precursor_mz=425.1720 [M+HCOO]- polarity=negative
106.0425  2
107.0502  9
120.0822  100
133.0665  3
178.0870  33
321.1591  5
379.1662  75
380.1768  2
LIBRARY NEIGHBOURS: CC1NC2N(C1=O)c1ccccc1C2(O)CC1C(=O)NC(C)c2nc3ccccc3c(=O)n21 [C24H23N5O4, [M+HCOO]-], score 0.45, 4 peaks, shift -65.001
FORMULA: C22H24N2O4
PRECURSOR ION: C23H25N2O6-
FRAGMENTS: 379.1662 C22H23N2O4-, 321.1591 C20H21N2O2-, 178.0870 C10H12NO2-, 120.0822 C8H10N-, 107.0502 C7H7O-
NAME: N-methyl-2-[3-({[(1S)-1-(3-methyl-1-benzofuran-2-yl)ethyl]carbamoyl}methyl)phenoxy]acetamide
SMILES: CNC(=O)COc1cccc(CC(=O)NC(C)c2oc3ccccc3c2C)c1
INSTRUMENT: Bruker timsTOF Pro 2
COLLISION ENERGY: stepped 20/40/60 eV
CCS: 200.4
